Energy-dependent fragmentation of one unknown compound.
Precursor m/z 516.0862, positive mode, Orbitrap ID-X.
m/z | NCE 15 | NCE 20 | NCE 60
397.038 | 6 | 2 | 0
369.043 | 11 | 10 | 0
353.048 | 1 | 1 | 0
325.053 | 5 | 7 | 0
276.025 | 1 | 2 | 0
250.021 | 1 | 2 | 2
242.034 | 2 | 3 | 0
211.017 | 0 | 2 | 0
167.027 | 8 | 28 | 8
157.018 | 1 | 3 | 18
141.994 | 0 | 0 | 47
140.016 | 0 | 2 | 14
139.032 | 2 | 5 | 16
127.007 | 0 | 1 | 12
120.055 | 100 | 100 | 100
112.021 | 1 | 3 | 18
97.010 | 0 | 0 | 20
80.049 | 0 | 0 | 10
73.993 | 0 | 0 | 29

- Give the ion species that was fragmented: [M]+
- Fragment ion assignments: 369.043 C12H13N6O4S2+, 167.027 C7H7N2OS+, 157.018 C4H5N4OS+, 140.016 C6H6NOS+, 127.007 C3H3N4S+, 120.055 C6H6N3+, 112.021 C5H6NS+
- Formula: C19H18N9O5S2+
- Name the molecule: Cefozopran
- Output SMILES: CON=C(C(=O)NC1C(=O)N2C(C(=O)O)=C(C[n+]3ccn4ncccc43)CSC12)c1nsc(N)n1
